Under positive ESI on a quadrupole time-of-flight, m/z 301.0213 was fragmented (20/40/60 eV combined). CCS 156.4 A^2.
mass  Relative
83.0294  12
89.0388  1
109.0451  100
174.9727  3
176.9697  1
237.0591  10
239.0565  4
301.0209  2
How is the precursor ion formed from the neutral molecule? [M+H]+. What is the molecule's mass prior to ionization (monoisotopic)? 300.0136. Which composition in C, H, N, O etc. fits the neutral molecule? C12H10ClFN2O2S. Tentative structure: O=S(=O)(Cc1cccc(F)c1)Nc1cc(Cl)ccn1.
